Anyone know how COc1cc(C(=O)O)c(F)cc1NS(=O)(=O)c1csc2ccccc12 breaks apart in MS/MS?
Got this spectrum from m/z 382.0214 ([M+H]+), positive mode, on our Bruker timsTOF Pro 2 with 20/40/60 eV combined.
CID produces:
m/z = 89.0388 133.0110 149.0060 168.0461 170.0253 185.0484 196.9728 382.0219
Relative intensity = 0.129 0.240 0.314 1.000 0.382 0.404 0.155 0.133
ion = - [C8H5S+] - [C8H7FNO2+] [C7H5FNO3+] - [C8H5O2S2+] [C16H13FNO5S2+]
Ion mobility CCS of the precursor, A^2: 184.9
